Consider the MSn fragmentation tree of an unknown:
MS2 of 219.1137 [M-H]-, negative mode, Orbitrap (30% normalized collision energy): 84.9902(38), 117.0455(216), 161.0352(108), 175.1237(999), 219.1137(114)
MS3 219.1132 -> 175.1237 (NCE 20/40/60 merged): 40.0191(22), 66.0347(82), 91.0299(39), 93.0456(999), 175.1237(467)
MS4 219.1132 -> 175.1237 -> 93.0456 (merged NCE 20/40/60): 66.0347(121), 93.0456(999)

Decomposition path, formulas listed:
C12H15N2O2- -(CO2)-> C11H15N2- -(C6H10)-> C5H5N2-
Formula	C12H16N2O2
Smiles	CC1CCCCN1c1cc(C(=O)O)ccn1
